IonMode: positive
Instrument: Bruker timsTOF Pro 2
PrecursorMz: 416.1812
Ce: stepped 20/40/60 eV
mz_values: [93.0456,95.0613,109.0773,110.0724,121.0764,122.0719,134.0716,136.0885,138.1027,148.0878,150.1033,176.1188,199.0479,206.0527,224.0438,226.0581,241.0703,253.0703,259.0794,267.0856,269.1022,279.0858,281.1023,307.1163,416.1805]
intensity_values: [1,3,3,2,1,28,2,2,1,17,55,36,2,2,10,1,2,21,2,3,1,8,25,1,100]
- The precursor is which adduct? [M+H]+
- Neutral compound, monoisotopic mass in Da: 415.1732
- Identify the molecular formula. C20H20F3N7
- Best-matching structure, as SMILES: Cc1ccc(N2CCCN(c3cc(C(F)(F)F)nc(-c4ccccn4)n3)CC2)nn1
